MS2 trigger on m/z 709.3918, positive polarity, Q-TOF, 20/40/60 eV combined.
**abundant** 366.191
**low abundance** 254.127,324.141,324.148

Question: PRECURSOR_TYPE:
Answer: [2M+Na]+
Question: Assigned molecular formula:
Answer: C18H25N5O2
Question: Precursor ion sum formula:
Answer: C36H50N10NaO4+
Question: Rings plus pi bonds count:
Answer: 9
Question: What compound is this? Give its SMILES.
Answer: Cc1nc(C(=O)N2CC3CCCC3(c3nc(C(C)C)no3)C2)c(C)[nH]1
